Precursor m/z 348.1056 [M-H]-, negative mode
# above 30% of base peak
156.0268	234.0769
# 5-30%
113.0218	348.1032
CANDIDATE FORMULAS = C18H17F2NO4 (+0.9 ppm), C21H19NO2S (-2.2 ppm), C10H24NO10P (-2.6 ppm), C15H24ClNO4S (+4.1 ppm), C24H15NO2 (+7.4 ppm); 82 CHNOPSFCl formulas within 10 ppm
FORMULA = C18H17F2NO4
FRAGMENTS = 234.0769 C12H12NO4-; 156.0268 C7H4F2NO-; 113.0218 C6H3F2-
SMILES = COC(=O)C(CNC(=O)c1c(F)cccc1F)Cc1ccc(O)cc1
NAME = methyl 3-[(2,6-difluorophenyl)formamido]-2-[(4-hydroxyphenyl)methyl]propanoate
INSTRUMENT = Bruker timsTOF Pro 2
COLLISION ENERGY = 20 eV
CCS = 176.2
